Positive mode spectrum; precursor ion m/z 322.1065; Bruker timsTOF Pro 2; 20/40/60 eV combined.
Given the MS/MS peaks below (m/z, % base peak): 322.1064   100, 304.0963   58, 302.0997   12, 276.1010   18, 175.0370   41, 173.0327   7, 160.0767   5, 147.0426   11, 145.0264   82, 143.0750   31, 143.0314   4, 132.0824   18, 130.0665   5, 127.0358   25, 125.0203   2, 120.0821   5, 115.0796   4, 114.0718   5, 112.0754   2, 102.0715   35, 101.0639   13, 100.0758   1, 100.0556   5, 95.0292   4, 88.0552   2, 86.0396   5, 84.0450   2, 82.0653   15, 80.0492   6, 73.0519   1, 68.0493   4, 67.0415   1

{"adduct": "[M+H]+", "formula": "C14H15F4NO3", "smiles": "O=C(COc1ccc(C(F)(F)F)cc1)N1CC(F)CC1CO"}
